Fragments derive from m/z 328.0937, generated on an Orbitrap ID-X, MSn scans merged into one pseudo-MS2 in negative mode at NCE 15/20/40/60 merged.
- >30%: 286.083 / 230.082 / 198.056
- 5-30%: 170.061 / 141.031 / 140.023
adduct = [M-H]-
candidate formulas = C16H15N3O5 (-0.6 ppm), C19H20ClNS (+1.5 ppm), C9H17F6N3OS (+4.0 ppm), C17H11N7O (-4.7 ppm); 28 CHNOPSFCl formulas within 5 ppm
formula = C16H15N3O5
smiles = COC(=O)C1=NN(C(C)=O)C2C(=O)N(c3cccc(C)c3)C(=O)C12
